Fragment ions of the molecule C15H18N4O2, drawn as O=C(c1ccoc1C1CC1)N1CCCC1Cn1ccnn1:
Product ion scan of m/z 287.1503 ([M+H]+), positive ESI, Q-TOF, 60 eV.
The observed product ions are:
**below 5%** 148.0762 [C9H10NO+]	107.0541	106.0419 [C5H4N3+]	105.0601
**5-30%** 107.0482 [C7H7O+]	84.0809 [C5H10N+]	79.0541 [C6H7+]
**above 30% of base peak** 77.0388 [C6H5+]
Ion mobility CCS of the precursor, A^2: 167.0
